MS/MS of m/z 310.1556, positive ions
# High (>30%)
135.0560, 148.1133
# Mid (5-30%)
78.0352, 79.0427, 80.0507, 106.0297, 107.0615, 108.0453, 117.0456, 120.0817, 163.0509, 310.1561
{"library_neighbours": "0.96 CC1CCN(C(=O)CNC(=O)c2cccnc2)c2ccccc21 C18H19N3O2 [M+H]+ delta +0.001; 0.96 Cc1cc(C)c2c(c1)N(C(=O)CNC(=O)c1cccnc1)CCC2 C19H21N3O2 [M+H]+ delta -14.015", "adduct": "[M+H]+", "candidate_formulas": "C18H19N3O2 (+1.9 ppm), C8H20FN9OS (-4.0 ppm), C17H24ClNO2 (-4.0 ppm), C11H24N3O5P (+9.6 ppm); 27 CHNOPSFCl formulas within 10 ppm", "formula": "C18H19N3O2", "smiles": "Cc1ccc2c(c1)N(C(=O)CNC(=O)c1cccnc1)CCC2", "instrument": "Bruker timsTOF Pro 2", "collision_energy": "20/40/60 eV combined", "ccs": "188.3"}
